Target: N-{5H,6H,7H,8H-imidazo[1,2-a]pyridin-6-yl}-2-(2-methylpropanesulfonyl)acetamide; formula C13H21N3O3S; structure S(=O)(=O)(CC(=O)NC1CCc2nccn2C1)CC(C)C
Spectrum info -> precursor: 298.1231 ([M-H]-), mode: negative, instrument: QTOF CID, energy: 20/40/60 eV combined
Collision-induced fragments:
63.963 23
78.986 100
135.049 98
298.122 24
